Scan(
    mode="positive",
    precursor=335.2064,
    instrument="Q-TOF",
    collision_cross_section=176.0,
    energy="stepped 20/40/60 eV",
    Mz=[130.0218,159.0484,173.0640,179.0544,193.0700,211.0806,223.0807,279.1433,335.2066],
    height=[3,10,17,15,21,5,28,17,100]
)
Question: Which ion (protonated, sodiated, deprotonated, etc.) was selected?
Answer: [M+H]+
Question: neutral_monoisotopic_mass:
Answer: 334.1980
Question: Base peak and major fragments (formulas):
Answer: 279.1433 C11H18F3N4O+, 223.0807 C7H10F3N4O+, 193.0700 C6H8F3N4+, 179.0544 C5H6F3N4+
Question: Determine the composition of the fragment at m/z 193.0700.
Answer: C6H8F3N4+
Question: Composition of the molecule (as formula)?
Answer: C15H25F3N4O
Question: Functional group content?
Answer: aniline nitrogen, morpholine, trifluoromethyl
Question: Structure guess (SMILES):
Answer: CC(C)Cn1c(CC(F)(F)F)nnc1N1CCOC(C(C)C)C1
